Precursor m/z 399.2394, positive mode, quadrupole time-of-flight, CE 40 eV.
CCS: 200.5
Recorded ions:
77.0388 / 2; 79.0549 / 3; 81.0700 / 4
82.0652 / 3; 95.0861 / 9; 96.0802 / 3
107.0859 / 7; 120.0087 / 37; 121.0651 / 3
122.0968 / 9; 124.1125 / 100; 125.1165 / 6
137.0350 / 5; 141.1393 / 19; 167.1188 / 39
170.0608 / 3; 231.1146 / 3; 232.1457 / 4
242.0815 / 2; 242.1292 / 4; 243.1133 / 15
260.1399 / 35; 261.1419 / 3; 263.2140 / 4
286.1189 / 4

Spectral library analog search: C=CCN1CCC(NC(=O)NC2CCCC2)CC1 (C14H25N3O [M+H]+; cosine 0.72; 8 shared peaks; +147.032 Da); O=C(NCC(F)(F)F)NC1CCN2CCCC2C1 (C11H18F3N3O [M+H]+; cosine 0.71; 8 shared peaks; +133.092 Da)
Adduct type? [M+H]+
Top-ranked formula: C22H30N4O3
Precursor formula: C22H31N4O3+
Tentative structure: C1(C2CC2CC(=O)NC2(C3CCN(C(=O)c4cc(C(N)=O)c[nH]4)CC3)CC2)CC1
